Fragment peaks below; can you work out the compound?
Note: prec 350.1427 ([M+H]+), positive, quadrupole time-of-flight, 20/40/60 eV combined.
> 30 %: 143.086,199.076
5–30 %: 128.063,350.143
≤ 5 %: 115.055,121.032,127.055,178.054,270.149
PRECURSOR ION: C18H24NO4S+
FRAGMENTS: 199.076 C13H11O2+; 143.086 C11H11+; 128.063 C10H8+
FORMULA: C18H23NO4S
RDBE: 8
SMILES: CCc1ccc(-c2ccc(C(=O)N(C)C(C)CS(C)(=O)=O)o2)cc1
